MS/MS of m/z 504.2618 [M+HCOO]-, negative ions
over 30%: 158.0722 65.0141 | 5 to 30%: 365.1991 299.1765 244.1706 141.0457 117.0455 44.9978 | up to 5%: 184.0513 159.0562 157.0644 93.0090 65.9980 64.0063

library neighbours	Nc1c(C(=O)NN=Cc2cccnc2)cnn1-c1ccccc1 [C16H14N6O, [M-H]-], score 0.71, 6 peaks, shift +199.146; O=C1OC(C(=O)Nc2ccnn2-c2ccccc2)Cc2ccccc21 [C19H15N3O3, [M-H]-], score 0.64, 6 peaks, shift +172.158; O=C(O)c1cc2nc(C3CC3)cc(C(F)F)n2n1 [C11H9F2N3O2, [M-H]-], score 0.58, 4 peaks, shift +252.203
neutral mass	459.2634
candidate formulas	C27H33N5O2 (+0.4 ppm), C27H41NOS2 (+1.4 ppm), C24H34FN5O3 (-2.1 ppm), C17H39F2N7OS2 (+2.3 ppm); 46 CHNOPSFCl formulas within 5 ppm
formula	C27H33N5O2
precursor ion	C28H34N5O4-
smiles	Nc1c(C(=O)NCc2ccc(C(=O)NCCCC3CCCCC3)cc2)cnn1-c1ccccc1
instrument	Orbitrap ID-X
collision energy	NCE 60%
